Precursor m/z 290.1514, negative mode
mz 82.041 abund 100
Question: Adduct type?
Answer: [M-H]-
Question: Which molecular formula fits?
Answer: C15H21N3O3
Question: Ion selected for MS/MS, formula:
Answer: C15H20N3O3-
Question: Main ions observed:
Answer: 82.041 C3H4N3-
Question: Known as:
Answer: 3-(3-{4-methylbicyclo[4.1.0]heptane-3-amido}-1H-pyrazol-1-yl)propanoic acid
Question: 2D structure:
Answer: C1(C)CC2CC2CC1C(=O)Nc1ccn(CCC(=O)O)n1
Question: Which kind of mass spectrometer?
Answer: Bruker timsTOF Pro 2
Question: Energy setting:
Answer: 60 eV
Question: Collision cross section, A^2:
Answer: 185.3
